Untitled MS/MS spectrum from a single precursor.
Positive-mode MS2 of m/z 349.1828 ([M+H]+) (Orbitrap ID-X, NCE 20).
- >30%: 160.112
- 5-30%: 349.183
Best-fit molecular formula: C18H22F2N4O
Connectivity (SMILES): CN(C(=O)c1ccnn1CC(F)F)C1CCCN(c2ccccc2)C1
